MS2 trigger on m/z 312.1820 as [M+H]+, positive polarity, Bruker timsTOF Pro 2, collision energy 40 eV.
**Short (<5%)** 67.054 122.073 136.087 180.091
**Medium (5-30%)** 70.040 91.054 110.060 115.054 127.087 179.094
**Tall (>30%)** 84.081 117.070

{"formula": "C17H21N5O", "smiles": "O=C(NC1CCc2ccccc21)N1CCC(n2cncn2)CC1"}
